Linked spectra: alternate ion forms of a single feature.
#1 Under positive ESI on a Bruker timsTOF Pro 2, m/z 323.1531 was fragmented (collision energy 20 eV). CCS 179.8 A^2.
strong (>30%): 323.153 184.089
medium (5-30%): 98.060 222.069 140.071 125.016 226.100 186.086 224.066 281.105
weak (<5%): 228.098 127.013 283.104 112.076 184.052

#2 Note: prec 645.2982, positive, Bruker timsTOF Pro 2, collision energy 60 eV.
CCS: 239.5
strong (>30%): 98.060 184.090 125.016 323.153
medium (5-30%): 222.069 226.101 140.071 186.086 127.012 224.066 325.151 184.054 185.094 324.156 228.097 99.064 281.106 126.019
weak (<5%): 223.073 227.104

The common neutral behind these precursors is 322.1458 from 323.1531 as [M+H]+, 322.1455 from 645.2982 as [2M+H]+.
Deduce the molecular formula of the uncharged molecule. C17H23ClN2O2. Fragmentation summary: from the [M+H]+ precursor, 222.069 C12H13ClNO+; 184.089 C10H15ClN+; 140.071 C7H10NO2+; 125.016 C7H6Cl+; 98.060 C5H8NO+. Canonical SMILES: CC(C)N(Cc1cccc(Cl)c1)C(=O)CC1CCCC(=O)N1.
